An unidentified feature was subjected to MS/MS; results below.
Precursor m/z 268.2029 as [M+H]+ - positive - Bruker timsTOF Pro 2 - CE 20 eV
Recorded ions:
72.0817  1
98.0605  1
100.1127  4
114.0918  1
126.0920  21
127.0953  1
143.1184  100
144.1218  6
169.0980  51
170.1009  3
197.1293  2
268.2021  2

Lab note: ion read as [M+H]+, so M = 268.2029 - 1.0073 = 267.1956 Da.
Even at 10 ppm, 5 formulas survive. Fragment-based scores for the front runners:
C11H26FN3O3 -0.7 ppm, 3%
C7H25N9S +1.0 ppm, 83%
C14H25N3O2 +3.5 ppm, 95%
C9H26ClN7 +6.7 ppm, 31%
C7H22FN9O +9.3 ppm, 57%
Annotation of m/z 126.0920 as C7H12NO+ requires C14H25N3O2; C7H25N9S cannot supply it.
Formula C14H25N3O2 matches the most product ion signal (+3.5 ppm, 4 rings plus double bonds).
Assign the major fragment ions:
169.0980 C8H13N2O2+, loss of C6H13N
143.1184 C7H15N2O+, loss of C7H11NO
126.0920 C7H12NO+, loss of C7H14N2O
100.1127 C6H14N+, loss of C8H12N2O2
Annotated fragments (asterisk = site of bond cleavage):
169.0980 *C(=O)NCCC(=O)N1CCCC1
100.1127 *NC1CCCCC1
The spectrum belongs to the C14H25N3O2 compound O=C(NCCC(=O)N1CCCC1)NC1CCCCC1.
